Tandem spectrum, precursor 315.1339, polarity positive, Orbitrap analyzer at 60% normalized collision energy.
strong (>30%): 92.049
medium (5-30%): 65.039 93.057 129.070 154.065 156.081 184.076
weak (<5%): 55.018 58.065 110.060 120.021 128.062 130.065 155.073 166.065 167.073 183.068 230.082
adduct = [M+H]+
neutral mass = 314.1267
precursor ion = C17H19N2O4+
fragments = 156.081 C11H10N+; 93.057 C6H7N+; 92.049 C6H6N+
formula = C17H18N2O4
rdbe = 10
groups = carboxylic acid, amide, benzene ring, pyridine
smiles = CC(C)(NC(=O)c1cccc(OCc2cccnc2)c1)C(=O)O
